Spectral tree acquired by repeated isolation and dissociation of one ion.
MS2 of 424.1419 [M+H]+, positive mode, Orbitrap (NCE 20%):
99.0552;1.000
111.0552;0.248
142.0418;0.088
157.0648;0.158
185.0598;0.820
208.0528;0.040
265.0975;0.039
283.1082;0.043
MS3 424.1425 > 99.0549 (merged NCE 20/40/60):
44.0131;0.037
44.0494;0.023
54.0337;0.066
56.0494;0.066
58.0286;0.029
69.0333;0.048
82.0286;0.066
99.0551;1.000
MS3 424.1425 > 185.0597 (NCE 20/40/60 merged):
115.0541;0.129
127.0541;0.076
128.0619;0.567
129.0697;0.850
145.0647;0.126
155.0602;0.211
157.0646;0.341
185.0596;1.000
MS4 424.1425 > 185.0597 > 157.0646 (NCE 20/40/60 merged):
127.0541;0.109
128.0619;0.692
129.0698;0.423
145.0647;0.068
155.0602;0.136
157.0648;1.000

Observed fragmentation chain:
C23H23ClN3O3+ -(C19H16ClNO2)-> C4H7N2O+
C23H23ClN3O3+ -(C11H14ClN3O)-> C12H9O2+ -(CO)-> C11H9O+
What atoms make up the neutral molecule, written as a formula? C23H22ClN3O3. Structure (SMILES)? CC(CC(=O)Nc1cccc(Cl)c1C)=NNC(=O)COc1ccc2ccccc2c1.
